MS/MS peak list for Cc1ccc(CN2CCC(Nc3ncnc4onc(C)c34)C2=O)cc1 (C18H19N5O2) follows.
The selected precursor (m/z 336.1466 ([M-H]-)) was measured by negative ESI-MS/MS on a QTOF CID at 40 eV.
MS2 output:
106.040 (18, C5H4N3-), 110.036 (6), 120.022 (5, C5H2N3O-), 122.037 (11, C5H4N3O-), 135.031 (21, C5H3N4O-), 145.015 (7, C6HN4O-), 146.037 (6, C7H4N3O-), 147.032 (12, C6H3N4O-), 148.039 (49), 148.051 (14, C7H6N3O-), 149.047 (37, C6H5N4O-), 159.031 (6, C7H3N4O-), 161.047 (12, C7H5N4O-), 161.059 (8), 173.047 (7, C8H5N4O-), 174.054 (25), 175.063 (17, C8H7N4O-), 187.062 (100, C9H7N4O-), 203.056 (6, C9H7N4O2-), 268.109 (9)
